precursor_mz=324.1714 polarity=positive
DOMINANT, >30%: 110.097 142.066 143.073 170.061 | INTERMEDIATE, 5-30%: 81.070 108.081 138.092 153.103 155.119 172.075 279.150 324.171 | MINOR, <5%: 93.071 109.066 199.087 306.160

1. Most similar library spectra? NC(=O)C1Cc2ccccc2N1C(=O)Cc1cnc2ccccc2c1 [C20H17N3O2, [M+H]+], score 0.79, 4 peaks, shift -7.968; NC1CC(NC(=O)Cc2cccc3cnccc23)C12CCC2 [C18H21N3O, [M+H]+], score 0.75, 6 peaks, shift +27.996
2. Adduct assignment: [M+H]+
3. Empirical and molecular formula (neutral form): C19H21N3O2
4. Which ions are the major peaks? 170.061 C11H8NO+, 143.073 C10H9N+, 110.097 C7H12N+
5. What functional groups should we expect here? amide, benzene ring, pyridine, pyrrolidine
6. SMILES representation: NC(=O)C12CCCC1CN(C(=O)Cc1cccc3ncccc13)C2
7. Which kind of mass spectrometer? Bruker timsTOF Pro 2
8. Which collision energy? 40 eV
9. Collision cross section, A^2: 176.7
